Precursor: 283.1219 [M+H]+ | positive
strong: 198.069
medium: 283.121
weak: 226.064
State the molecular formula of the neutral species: C14H19ClN2O2. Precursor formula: C14H20ClN2O2+. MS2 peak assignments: 226.064 C11H13ClNO2+; 198.069 C10H13ClNO+. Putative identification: 2-amino-1-[2-(2-chlorophenyl)morpholin-4-yl]butan-1-one. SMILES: CCC(N)C(=O)N1CCOC(c2ccccc2Cl)C1. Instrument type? Bruker timsTOF Pro 2. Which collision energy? 20 eV.
